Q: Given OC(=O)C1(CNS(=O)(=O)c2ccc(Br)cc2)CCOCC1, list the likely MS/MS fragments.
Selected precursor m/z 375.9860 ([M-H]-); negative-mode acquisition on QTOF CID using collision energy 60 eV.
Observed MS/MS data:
- >30%: 78.919 [Br-] 233.922 [C6H5BrNO2S-]
- 5-30%: 169.963 233.913
- <5%: 170.943
CCS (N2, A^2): 173.7
